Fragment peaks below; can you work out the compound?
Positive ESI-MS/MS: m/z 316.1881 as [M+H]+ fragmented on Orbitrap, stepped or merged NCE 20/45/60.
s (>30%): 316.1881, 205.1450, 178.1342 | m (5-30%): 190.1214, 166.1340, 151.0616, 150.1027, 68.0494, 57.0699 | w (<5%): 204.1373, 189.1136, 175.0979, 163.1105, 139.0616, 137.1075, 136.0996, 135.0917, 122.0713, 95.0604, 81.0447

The [M+H]+ assignment implies a neutral mass of 316.1881 - 1.0073 = 315.1808 Da.
Within 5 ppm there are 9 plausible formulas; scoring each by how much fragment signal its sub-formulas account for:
C15H21N7O +0.2 ppm, 100%
C15H29N3S2 +1.7 ppm, 45%
C12H22FN7O2 -3.4 ppm, 96%
C10H21F4N7 +4.3 ppm, 54%
C15H21N7O accounts for the largest share of fragment intensity and is selected (+0.2 ppm, RDBE 9).
Main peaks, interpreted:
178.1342 C10H16N3+, loss of C5H6N4O
166.1340 C9H16N3+, loss of C6H6N4O
163.1105 C9H13N3+, loss of C6H9N4O
151.0616 C6H7N4O+, loss of C9H15N3
150.1027 C8H12N3+, loss of C7H10N4O
137.1075 C8H13N2+, loss of C7H9N5O
136.0996 C8H12N2+, loss of C7H10N5O
122.0713 C6H8N3+, loss of C9H14N4O
57.0699 C4H9+, loss of C11H13N7O; butyl cation
Spectrum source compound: CN(Cc1nnc2n1CCNC2=O)c1ccnc(C(C)(C)C)n1, C15H21N7O.
